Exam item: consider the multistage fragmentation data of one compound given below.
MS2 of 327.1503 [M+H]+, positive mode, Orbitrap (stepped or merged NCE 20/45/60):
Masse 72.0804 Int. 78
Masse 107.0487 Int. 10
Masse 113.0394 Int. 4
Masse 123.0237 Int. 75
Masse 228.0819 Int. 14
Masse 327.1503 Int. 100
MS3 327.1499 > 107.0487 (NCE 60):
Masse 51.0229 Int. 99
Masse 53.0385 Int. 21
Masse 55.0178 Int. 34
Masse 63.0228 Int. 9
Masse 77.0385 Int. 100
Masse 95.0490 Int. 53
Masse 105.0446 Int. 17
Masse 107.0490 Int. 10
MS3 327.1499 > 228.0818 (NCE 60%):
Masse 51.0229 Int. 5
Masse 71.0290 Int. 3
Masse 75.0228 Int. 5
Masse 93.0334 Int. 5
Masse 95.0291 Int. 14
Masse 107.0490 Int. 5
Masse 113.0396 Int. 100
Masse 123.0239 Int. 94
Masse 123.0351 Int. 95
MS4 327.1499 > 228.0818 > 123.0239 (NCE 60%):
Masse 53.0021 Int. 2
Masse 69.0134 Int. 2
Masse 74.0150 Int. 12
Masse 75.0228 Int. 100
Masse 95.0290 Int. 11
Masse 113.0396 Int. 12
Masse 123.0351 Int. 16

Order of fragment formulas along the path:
C19H20FN2O2+ -(C12H13FN2O)-> C7H7O+
C19H20FN2O2+ -(C5H9NO)-> C14H11FNO+ -(C7H7N)-> C7H4FO+
Formula: C19H19FN2O2
Smiles: O=C(Nc1ccc(CC(=O)N2CCCC2)cc1)c1cccc(F)c1
